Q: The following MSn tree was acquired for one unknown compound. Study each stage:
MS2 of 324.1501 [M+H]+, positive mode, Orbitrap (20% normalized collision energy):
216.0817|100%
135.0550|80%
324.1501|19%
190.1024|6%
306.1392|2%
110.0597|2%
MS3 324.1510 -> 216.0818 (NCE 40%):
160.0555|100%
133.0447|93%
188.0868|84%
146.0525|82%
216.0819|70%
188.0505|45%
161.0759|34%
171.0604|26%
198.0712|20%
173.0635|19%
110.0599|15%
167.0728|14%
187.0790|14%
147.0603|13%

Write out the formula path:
C19H19FN3O+ -(C6H8N2)-> C13H11FNO+
1. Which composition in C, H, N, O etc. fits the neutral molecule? C19H18FN3O
2. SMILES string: CCn1cc(-c2ccc(F)cc2)cc1C(=O)NCc1ccccn1
3. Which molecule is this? 1-ETHYL-4-(4-FLUOROPHENYL)-N-[(PYRIDIN-2-YL)METHYL]-1H-PYRROLE-2-CARBOXAMIDE
